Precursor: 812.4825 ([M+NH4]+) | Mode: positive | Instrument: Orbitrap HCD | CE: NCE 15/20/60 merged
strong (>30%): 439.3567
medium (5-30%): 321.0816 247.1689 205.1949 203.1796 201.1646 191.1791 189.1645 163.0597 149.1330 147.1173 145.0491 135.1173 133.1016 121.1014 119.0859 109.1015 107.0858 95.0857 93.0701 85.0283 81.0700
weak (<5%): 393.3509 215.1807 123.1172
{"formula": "C42H66O14", "name": "Zingibroside R1", "smiles": "CC1(C)CCC2(C(=O)O)CCC3(C)C(=CCC4C5(C)CCC(OC6OC(C(=O)O)C(O)C(O)C6OC6OC(CO)C(O)C(O)C6O)C(C)(C)C5CCC43C)C2C1", "main_family": "Araliaceae"}
